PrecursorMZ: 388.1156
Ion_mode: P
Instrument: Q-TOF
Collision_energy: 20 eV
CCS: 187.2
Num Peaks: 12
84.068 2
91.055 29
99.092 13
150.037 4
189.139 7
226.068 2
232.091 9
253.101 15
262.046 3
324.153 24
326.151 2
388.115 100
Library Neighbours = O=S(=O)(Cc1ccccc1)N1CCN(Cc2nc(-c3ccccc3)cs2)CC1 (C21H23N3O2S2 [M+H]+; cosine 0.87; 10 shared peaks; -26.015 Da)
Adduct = [M+H]+
Neutral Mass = 387.1075
Candidate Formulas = C19H21N3O2S2 (+2.1 ppm), C14H19FN5O5P (-6.4 ppm), C17H23Cl2N3O3 (-8.6 ppm); 138 CHNOPSFCl formulas within 10 ppm
Formula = C19H21N3O2S2
Diagnostic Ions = 91.055 = benzyl/tropylium
Smiles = O=S(=O)(Cc1ccccc1)N1CCN(Cc2nc3ccccc3s2)CC1
